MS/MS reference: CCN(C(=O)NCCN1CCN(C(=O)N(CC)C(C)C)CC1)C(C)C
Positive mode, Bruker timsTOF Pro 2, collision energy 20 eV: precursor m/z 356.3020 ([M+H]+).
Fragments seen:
mass	rel_int
269.1981	100
356.3031	26
114.0919	15
157.1345	6
88.1125	3
